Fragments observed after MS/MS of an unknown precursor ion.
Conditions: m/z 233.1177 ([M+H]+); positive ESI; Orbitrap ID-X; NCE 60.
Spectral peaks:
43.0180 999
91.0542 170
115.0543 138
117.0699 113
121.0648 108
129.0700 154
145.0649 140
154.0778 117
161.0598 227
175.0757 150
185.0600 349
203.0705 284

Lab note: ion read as [M+H]+, so M = 233.1177 - 1.0073 = 232.1104 Da.
4 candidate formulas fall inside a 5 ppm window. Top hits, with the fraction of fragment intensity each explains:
C7H16N6OS -0.9 ppm, 40%
C14H16O3 +2.1 ppm, 88%
C11H17FO4 -2.9 ppm, 34%
C12H18F2S +3.0 ppm, 15%
For C14H16O3, m/z 129.0700 corresponds to C10H9+; C7H16N6OS offers no such fragment.
Best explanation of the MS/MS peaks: C14H16O3 (+2.1 ppm, RDBE 7).
Annotated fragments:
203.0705 C12H11O3+, loss of C2H6
185.0600 C12H9O2+, loss of C2H8O
175.0757 C11H11O2+, loss of C3H6O
161.0598 C10H9O2+, loss of C4H8O
129.0700 C10H9+, loss of C4H8O3
91.0542 C7H7+, loss of C7H10O3; benzyl/tropylium
43.0180 C2H3O+, loss of C12H14O2
Anyone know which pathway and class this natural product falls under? Terpenoids; Meroterpenoids
The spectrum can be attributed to Encecalin, C14H16O3, COc1cc2c(cc1C(C)=O)C=CC(C)(C)O2.
